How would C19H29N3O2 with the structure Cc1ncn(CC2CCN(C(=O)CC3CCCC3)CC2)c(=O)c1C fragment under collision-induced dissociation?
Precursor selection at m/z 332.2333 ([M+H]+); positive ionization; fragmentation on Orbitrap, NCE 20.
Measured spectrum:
83.0854 34 "C6H11+"; 98.0964 447 "C6H12N+"; 202.1591 100; 208.1698 179 "C13H22NO+"; 222.1603 731 "C12H20N3O+"; 332.2333 999 "C19H30N3O2+"
